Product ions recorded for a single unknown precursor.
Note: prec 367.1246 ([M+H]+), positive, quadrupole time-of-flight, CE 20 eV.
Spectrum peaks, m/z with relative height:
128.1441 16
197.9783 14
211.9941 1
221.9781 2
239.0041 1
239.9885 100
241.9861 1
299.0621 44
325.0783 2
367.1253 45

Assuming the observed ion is [M+H]+, M is 367.1246 - 1.0073 = 366.1173 Da.
Taking C18H23ClN2O2S from the 123 candidates at 10 ppm (+1.2 ppm error, RDBE 8).
Top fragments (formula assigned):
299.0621 C13H16ClN2O2S+, loss of C5H8
239.9885 C10H7ClNO2S+, loss of C8H17N
197.9783 C8H5ClNOS+, loss of C10H19NO
128.1441 C8H18N+, loss of C10H6ClNO2S
Cleavage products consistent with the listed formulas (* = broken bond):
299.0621 *N(C(=O)CC1Sc2ccc(Cl)cc2NC1=O)C(C)C
239.9885 *C(=O)CC1Sc2ccc(Cl)cc2NC1=O
197.9783 *C1Sc2ccc(Cl)cc2NC1=O
128.1441 *N(CC1CC1C)C(C)C
It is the C18H23ClN2O2S compound drawn as CC1CC1CN(C(=O)CC1Sc2ccc(Cl)cc2NC1=O)C(C)C.
